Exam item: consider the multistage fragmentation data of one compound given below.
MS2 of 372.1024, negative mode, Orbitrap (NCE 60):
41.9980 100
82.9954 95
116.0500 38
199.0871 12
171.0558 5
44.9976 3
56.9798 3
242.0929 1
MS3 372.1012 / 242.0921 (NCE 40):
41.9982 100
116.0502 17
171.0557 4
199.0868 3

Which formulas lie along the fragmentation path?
C18H18N3O4S-, minus C5H6O2S gives C13H12N3O2-
Identify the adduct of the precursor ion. [M+HCOO]-
So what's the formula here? C17H17N3O2S
Compound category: Indolecarboxylic acids and derivatives
SMILES: O=C(NCCCNC(=O)c1cccs1)c1cc2ccccc2[nH]1
